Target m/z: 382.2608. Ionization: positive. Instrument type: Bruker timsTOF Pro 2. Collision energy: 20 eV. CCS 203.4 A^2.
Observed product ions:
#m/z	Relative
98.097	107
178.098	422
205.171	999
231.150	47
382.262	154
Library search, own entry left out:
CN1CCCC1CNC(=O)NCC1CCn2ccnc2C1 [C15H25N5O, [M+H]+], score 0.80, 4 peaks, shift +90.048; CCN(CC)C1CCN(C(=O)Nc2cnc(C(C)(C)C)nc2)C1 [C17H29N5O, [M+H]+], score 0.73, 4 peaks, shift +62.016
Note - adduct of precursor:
[M+H]+
Exact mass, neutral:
381.2529
MolecularFormula:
C22H31N5O
Precursor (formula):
C22H32N5O+
Give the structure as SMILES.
CN1CCC(N(Cc2ccccc2)C(=O)Nc2cc(C3CCC3)nn2C)CC1
